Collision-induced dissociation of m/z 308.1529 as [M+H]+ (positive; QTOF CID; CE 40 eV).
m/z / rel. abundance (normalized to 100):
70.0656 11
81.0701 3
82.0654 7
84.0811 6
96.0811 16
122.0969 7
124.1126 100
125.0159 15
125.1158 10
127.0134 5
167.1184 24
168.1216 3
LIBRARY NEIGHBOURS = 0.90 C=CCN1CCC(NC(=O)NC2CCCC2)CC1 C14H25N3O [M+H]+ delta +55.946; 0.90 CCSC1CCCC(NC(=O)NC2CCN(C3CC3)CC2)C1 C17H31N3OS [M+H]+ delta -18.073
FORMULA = C16H22ClN3O
DIAGNOSTIC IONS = 125.0159 = chlorobenzyl, 84.0811 = tetrahydropyridinium (piperidine type)
SMILES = O=C(NCc1ccccc1Cl)NC1CCN(C2CC2)CC1
NAME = 3-[(2-chlorophenyl)methyl]-1-(1-cyclopropylpiperidin-4-yl)urea
